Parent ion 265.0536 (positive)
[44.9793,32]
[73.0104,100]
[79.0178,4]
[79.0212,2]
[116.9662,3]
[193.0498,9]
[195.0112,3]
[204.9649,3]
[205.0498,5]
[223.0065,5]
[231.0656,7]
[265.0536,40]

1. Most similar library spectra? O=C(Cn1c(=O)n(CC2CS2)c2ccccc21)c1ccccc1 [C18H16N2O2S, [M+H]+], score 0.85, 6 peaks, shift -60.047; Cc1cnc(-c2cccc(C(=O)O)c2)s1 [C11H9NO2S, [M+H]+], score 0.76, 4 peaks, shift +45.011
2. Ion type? [M+H]+
3. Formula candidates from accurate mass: C10H13FO5S (-1.7 ppm), C5H12Cl2F2N6 (-2.0 ppm), C13H12O4S (+2.6 ppm), C11H14F2OS2 (+3.4 ppm); 16 CHNOPSFCl formulas within 5 ppm
4. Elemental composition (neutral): C13H12O4S
5. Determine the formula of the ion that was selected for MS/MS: C13H13O4S+
6. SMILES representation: Cc1cc(=O)c2c(O)cc(OCC3CS3)cc2o1
7. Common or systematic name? HSP27 inhibitor J2
8. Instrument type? Orbitrap ID-X, MSn scans merged into one pseudo-MS2
9. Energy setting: merged NCE 20/30/40/60
